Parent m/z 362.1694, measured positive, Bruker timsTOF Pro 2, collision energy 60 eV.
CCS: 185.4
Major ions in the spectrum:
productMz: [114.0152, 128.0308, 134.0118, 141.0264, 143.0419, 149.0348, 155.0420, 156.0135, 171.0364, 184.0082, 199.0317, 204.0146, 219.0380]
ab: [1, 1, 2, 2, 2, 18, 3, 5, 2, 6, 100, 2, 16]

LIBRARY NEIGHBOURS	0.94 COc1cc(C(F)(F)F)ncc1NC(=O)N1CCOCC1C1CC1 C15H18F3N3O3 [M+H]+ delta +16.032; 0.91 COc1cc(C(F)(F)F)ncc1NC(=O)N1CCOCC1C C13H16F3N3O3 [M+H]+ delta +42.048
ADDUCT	[M+H]+
CANDIDATE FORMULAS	C16H22F3N3O3 (+2.2 ppm), C9H19F4N9O2 (+6.5 ppm), C15H30Cl2FNO3 (+9.5 ppm); 66 CHNOPSFCl formulas within 10 ppm
FORMULA	C16H22F3N3O3
FRAGMENTS	219.0380 C8H6F3N2O2+; 199.0317 C8H5F2N2O2+; 149.0348 C7H5N2O2+
SMILES	COc1cc(C(F)(F)F)ncc1NC(=O)N1CCOCC1CC(C)C
